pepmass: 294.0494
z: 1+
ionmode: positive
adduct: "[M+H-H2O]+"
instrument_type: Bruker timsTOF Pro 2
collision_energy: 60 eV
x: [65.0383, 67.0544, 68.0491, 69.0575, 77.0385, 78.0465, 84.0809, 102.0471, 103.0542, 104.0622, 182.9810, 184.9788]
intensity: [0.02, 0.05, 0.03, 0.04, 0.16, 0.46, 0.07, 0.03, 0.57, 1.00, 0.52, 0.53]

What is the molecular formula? C14H18BrNO2. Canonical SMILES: Cc1cc(Br)ccc1CC(=O)NCC(O)C1CC1.
